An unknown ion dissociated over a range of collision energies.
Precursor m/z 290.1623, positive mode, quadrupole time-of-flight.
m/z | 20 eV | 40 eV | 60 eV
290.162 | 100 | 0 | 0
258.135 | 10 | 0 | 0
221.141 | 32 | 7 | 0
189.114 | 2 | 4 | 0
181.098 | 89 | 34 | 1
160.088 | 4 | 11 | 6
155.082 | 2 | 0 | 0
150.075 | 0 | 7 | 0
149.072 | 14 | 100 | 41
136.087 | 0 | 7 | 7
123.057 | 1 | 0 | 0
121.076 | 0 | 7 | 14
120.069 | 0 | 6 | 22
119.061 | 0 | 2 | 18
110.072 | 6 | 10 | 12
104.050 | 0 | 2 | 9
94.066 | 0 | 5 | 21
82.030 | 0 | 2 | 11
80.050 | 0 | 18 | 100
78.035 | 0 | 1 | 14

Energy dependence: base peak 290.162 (C14H20N5O2+) at low CE -> 80.050 (C5H6N+) at high CE.
Question: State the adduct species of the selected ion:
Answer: [M+H]+
Question: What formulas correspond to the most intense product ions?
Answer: 258.135 C13H16N5O+; 221.141 C11H17N4O+; 181.098 C9H13N2O2+; 160.088 C9H10N3+; 149.072 C8H9N2O+; 121.076 C7H9N2+; 120.069 C7H8N2+; 119.061 C7H7N2+
Question: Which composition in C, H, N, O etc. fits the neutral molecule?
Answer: C14H19N5O2
Question: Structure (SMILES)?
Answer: COC1CC(c2nc(C3CC3)n[nH]2)N(Cc2ccon2)C1
